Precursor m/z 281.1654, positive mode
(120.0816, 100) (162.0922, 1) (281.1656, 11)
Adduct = [M+H]+
Neutral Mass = 280.1576
Candidate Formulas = C18H20N2O (+2.0 ppm), C17H25ClO (-4.5 ppm), C14H26ClFO2 (-8.6 ppm); 14 CHNOPSFCl formulas within 10 ppm
Formula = C18H20N2O
Precursor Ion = C18H21N2O+
Fragments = 120.0816 C8H10N+
Name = (1S,2S)-N-[2-(3-methylpyridin-4-yl)ethyl]-2-phenylcyclopropane-1-carboxamide
Smiles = Cc1cnccc1CCNC(=O)C1CC1c1ccccc1
Instrument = Bruker timsTOF Pro 2
Collision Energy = 20 eV
Ccs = 171.5
